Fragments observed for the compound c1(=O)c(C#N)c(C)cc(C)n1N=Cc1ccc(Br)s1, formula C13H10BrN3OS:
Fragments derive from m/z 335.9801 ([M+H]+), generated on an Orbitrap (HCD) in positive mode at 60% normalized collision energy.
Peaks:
```text
- 57.987=32
- 69.987=35
- 80.049=56
- 81.987=255 <C4H2S+>
- 82.982=46
- 99.997=51
- 104.049=59 <C7H6N+>
- 108.998=999 <C5H3NS+>
- 116.933=280
- 131.060=101 <C8H7N2+>
- 149.071=642 <C8H9N2O+>
- 160.905=82 <C4H2BrS+>
- 187.916=745 <C5H3BrNS+>
```
